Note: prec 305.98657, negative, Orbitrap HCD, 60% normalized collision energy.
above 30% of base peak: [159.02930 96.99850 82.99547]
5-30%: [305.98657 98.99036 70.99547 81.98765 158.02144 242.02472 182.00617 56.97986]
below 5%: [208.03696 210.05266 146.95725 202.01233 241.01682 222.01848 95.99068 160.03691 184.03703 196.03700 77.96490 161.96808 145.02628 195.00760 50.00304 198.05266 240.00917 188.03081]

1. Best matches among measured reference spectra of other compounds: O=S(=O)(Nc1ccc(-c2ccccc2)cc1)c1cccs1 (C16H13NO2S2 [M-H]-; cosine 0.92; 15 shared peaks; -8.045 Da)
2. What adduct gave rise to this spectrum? [M-H]-
3. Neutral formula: C11H8F3NO2S2
4. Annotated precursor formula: C11H7F3NO2S2-
5. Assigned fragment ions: 159.02930 C7H4F3N-; 158.02144 C7H3F3N-; 146.95725 C4H3O2S2-
6. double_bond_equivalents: 7
7. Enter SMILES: O=S(=O)(Nc1cccc(C(F)(F)F)c1)c1cccs1
8. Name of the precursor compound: N-[3-(trifluoromethyl)phenyl]-2-thiophenesulfonamide
